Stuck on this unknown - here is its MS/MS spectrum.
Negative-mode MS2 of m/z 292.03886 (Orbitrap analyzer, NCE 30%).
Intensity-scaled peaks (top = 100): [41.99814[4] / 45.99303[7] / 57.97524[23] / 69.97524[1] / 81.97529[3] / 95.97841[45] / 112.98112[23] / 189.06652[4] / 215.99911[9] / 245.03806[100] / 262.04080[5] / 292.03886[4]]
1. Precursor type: [M-H]-
2. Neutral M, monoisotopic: 293.0470
3. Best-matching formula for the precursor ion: C12H10N3O4S-
4. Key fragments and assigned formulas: 245.03806 C12H9N2O2S-, 112.98112 C3HN2OS-, 95.97841 C3N2S-
5. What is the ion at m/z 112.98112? C3HN2OS-
6. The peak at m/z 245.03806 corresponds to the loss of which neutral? HNO2
7. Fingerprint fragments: 41.99814 = cyanate
8. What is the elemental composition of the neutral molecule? C12H11N3O4S
9. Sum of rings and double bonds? 9
10. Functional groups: amide; nitro; benzene ring; thiazole
11. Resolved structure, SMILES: CCOc1ccc(C(=O)Nc2ncc([N+](=O)[O-])s2)cc1
